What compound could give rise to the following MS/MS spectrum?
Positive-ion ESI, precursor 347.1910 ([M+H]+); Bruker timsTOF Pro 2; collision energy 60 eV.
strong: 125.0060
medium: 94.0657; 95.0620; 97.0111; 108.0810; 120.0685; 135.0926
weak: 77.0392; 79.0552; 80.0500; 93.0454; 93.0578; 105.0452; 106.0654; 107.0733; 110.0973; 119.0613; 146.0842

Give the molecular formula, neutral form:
C18H26N4OS
In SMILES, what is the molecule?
Cc1ccc(C(=O)N(C)CC2CCCN(C)C2c2cnn(C)c2)s1
